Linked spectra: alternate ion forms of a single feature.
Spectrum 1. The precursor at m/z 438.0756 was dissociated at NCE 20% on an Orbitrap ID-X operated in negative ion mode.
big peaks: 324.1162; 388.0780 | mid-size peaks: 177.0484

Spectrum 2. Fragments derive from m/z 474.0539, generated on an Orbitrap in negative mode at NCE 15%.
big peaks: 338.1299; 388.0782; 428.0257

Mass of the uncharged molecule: 439.0829 from 438.0756 as [M-H]-; 439.0845 from 474.0539 as [M+Cl]-.
FORMULA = C19H19F2N3O3S2
FRAGMENTS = from the [M+Cl]- precursor, 388.0782 C18H18N3O3S2-
SMILES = Cc1nn(CCNC(=O)c2ccccc2S(=O)(=O)C(F)F)c(C)c1-c1ccsc1
NAME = 2-difluoromethanesulfonyl-N-{2-[3,5-dimethyl-4-(thiophen-3-yl)-1H-pyrazol-1-yl]ethyl}benzamide
